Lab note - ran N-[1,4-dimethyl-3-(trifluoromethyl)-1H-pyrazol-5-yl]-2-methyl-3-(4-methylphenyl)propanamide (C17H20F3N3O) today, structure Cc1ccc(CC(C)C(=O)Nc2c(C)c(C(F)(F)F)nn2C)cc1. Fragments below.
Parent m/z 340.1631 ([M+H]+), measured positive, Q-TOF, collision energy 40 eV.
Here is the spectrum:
strong (>30%): 180.075 160.068 105.070
medium (5-30%): 133.102
Collision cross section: 175.7
